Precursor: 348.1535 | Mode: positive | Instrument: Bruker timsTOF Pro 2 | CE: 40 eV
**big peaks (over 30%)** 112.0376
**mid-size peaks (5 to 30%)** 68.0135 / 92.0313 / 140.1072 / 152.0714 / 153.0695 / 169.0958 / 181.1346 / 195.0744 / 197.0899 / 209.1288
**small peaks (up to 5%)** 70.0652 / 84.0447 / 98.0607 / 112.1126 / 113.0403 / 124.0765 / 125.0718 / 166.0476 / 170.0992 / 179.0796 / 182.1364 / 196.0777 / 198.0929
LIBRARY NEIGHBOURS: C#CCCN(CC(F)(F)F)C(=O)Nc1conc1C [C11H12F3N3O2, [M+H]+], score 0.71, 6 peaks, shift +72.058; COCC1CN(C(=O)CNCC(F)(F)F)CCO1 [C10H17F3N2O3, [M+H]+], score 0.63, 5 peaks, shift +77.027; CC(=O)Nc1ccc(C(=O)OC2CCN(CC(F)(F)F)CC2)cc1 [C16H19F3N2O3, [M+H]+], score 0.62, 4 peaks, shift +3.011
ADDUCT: [M+H]+
CANDIDATE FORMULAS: C15H20F3N3O3 (+1.6 ppm), C21H21N3S (+1.7 ppm), C14H25ClF3NO3 (-3.7 ppm), C18H19F2N3O2 (+4.9 ppm); 61 CHNOPSFCl formulas within 10 ppm
FORMULA: C15H20F3N3O3
GROUPS: amide; lactam; trifluoromethyl
SMILES: CCC(C)c1cc(C(=O)N(C)C2CCN(CC(F)(F)F)C2=O)on1
